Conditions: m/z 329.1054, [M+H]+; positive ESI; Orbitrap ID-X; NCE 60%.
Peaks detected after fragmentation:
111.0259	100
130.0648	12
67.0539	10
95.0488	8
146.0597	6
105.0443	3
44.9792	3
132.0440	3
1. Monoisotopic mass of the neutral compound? 328.0994
2. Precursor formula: C16H17N4O2S+
3. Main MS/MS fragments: 111.0259 C6H7S+
4. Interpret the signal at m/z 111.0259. C6H7S+
5. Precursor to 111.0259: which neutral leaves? C10H10N4O2
6. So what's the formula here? C16H16N4O2S
7. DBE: 11
8. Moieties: amide; benzene ring; thiophene
9. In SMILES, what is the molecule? O=C(CCn1nnc2ccccc2c1=O)NCCc1cccs1
